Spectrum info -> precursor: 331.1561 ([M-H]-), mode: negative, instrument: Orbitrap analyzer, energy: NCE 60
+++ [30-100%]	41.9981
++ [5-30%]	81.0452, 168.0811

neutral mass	332.1637
formula	C20H20N4O
precursor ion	C20H19N4O-
fragments	168.0811 C12H10N-, 81.0452 C4H5N2-, 41.9981 CNO-
diagnostic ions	41.9981 = cyanate
smiles	N(C(=O)c1cc(C2CC2)nc2ccccc12)C1CCc2nc[nH]c2C1
